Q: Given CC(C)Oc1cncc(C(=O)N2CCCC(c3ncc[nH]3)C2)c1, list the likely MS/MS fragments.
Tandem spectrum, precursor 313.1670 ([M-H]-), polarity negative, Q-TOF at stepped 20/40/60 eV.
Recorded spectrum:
#MZ  Intensity  Ion
93.0224  5
94.0302  5  C5H4NO-
137.0356  6  C6H5N2O2-
148.0877  3  C8H10N3-
149.0356  5  C7H5N2O2-
189.0670  6  C10H9N2O2-
269.1050  14  C14H13N4O2-
271.1204  99  C14H15N4O2-
313.1677  100  C17H21N4O2-
Collision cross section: 173.6
